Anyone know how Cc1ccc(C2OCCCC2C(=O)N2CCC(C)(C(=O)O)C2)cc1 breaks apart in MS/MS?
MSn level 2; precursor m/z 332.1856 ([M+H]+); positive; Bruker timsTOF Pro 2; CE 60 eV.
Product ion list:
84.0821[100] (C5H10N+); 105.0709[97] (C8H9+)
131.0863[74] (C10H11+); 91.0554[58] (C7H7+)
116.0628[37] (C9H8+); 129.0708[33] (C10H9+)
142.0783[28] (C11H10+); 115.0552[23] (C9H7+)
CCS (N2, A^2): 180.7
